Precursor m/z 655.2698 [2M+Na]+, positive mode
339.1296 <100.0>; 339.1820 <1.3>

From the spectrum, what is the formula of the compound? C15H19F3N2O2. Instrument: Bruker timsTOF Pro 2. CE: 40 eV. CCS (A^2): 236.0.
